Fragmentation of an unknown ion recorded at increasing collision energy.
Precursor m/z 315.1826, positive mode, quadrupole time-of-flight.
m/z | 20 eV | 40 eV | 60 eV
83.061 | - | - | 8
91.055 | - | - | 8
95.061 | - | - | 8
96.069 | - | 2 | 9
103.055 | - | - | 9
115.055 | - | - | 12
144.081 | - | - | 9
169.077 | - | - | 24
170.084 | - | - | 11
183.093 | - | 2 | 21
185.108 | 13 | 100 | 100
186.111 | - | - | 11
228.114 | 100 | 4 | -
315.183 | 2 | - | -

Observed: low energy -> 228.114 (C13H14N3O+) base peak; high energy -> 185.108 (C12H13N2+) base peak.
Adduct	[M+H]+
Fragments	228.114 C13H14N3O+, 185.108 C12H13N2+, 183.093 C12H11N2+, 169.077 C11H9N2+
Formula	C17H22N4O2
Smiles	Cn1ccnc1CC(NC(=O)N1CCOCC1)c1ccccc1
Name	N-[2-(1-methyl-1H-imidazol-2-yl)-1-phenylethyl]morpholine-4-carboxamide
